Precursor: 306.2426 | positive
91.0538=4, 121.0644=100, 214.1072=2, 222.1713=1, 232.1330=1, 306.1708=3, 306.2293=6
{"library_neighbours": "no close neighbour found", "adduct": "[M+H]+", "formula": "C19H31NO2", "fragments": "121.0644 C8H9O+; 91.0538 C7H7+", "diagnostic_ions": "121.0644 = methoxybenzyl, 91.0538 = benzyl/tropylium", "groups": "methoxy, secondary amine, benzene ring", "smiles": "COc1ccc(CNC2CC(C(C)C)OC(C(C)C)C2)cc1", "instrument": "Orbitrap ID-X", "collision_energy": "NCE 20"}
